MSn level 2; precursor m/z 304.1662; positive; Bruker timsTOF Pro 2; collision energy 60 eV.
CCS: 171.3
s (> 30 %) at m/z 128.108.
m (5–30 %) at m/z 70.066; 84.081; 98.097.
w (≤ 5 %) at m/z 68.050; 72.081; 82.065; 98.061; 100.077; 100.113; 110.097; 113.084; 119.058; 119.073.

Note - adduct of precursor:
[M+H]+
What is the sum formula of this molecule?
C16H21N3O3
Total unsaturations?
8
Which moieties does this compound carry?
amide; lactam; tertiary amine; benzene ring; morpholine
Structure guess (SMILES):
CC1CN(C(C)C(=O)N2CC(=O)Nc3ccccc32)CCO1
